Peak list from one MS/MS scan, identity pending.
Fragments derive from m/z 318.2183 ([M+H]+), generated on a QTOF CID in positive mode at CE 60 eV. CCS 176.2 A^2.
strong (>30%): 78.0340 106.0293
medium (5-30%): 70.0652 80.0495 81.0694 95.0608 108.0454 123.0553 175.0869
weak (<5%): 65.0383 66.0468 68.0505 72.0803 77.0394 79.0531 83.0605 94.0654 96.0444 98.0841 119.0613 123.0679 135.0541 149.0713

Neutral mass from [M+H]+: 318.2183 - 1.0073 = 317.2110 Da.
13 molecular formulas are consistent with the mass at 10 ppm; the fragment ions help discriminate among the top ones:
C11H27N9S 0.0 ppm, 54%
C18H27N3O2 +2.2 ppm, 98%
C13H28ClN7 +4.9 ppm, 63%
C11H24FN9O +7.1 ppm, 61%
C13H25F2N7 -9.2 ppm, 55%
Fragments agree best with C18H27N3O2, which has 7 rings plus double bonds and a +2.2 ppm error.
Fragment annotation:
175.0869 C10H11N2O+, loss of C8H17NO
123.0553 C6H7N2O+, loss of C12H21NO
108.0454 C6H6NO+, loss of C12H22N2O
106.0293 C6H4NO+, loss of C12H24N2O
95.0608 C5H7N2+, loss of C13H21NO2
80.0495 C5H6N+, loss of C13H22N2O2
78.0340 C5H4N+, loss of C13H24N2O2
Candidate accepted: COC1(CN2CCCN(C(=O)c3ccncc3)CC2)CCCC1, C18H27N3O2.
